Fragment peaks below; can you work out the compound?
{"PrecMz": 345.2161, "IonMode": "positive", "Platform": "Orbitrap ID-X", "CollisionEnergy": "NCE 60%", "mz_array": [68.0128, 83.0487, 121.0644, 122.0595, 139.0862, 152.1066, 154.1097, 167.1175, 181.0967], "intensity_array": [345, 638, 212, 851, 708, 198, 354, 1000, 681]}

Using [M+H]+, the arithmetic 345.2161 - 1.0073 gives 344.2088 Da for M.
Against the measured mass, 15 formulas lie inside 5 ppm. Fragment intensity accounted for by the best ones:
C14H29N6O2P -0.4 ppm, 100%
C13H25FN8O2 +1.1 ppm, 100%
C20H28N2O3 -3.4 ppm, 100%
C16H24N8O +4.4 ppm, 86%
Coverage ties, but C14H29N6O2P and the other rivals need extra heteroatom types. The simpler C20H28N2O3 is right (-3.4 ppm; RDBE 8).
Fragment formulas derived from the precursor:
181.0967 C9H13N2O2+, loss of C11H16O
167.1175 C9H15N2O+, loss of C11H14O2
154.1097 C8H14N2O+, loss of C12H15O2
152.1066 C9H14NO+, loss of C11H15NO2
139.0862 C7H11N2O+, loss of C13H18O2
122.0595 C7H8NO+, loss of C13H21NO2
121.0644 C8H9O+, loss of C12H20N2O2
83.0487 C5H7O+, loss of C15H22N2O2
68.0128 C3H2NO+, loss of C17H27NO2
Pieces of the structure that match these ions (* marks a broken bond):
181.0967 *C(=O)NN=C1CC(=O)CC(C)(C)C1
154.1097 *NN=C1CC(=O)CC(C)(C)C1
121.0644 *COc1cc(C)ccc1*
83.0487 *C(=O)CC(*)(C)C
Structure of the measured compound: N'-[(1Z)-3,3-dimethyl-5-oxocyclohexylidene]-2-[5-methyl-2-(propan-2-yl)phenoxy]acetohydrazide, C20H28N2O3, Cc1ccc(C(C)C)c(OCC(=O)NN=C2CC(=O)CC(C)(C)C2)c1.
